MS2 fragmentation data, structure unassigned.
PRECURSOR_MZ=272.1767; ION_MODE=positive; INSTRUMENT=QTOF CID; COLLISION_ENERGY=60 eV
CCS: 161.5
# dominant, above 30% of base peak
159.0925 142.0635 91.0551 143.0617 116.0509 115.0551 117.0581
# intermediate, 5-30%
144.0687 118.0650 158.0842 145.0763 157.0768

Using [M+H]+, the arithmetic 272.1767 - 1.0073 gives 271.1694 Da for M.
9 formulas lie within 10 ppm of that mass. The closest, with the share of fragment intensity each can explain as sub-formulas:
C13H22FN3O2 -0.7 ppm, 27%
C14H26NO2P -2.6 ppm, 46%
C16H21N3O +3.5 ppm, 90%
C9H18FN9 +9.2 ppm, 61%
Formula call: C16H21N3O | +3.5 ppm | RDBE 8
Diagnostic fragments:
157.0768 C10H9N2+, loss of C6H13NO
145.0763 C9H9N2+, loss of C7H13NO
144.0687 C9H8N2+, loss of C7H14NO
143.0617 C9H7N2+, loss of C7H15NO
Cleaved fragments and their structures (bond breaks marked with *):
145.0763 *c1ncnc2c(C)cccc12
144.0687 *c1ncnc2c(C)cccc12
143.0617 *c1ncnc2c(C)cccc12
We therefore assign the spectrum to c1cc(C)c2ncnc(N3CCOC(C)(C)C3C)c2c1, a compound of formula C16H21N3O.
